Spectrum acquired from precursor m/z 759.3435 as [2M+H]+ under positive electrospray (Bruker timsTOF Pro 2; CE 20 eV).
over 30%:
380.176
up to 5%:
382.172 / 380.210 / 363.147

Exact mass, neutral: 379.1678. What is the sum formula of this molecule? C17H25N5O3S. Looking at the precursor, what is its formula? C34H51N10O6S2+. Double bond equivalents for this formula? 8.
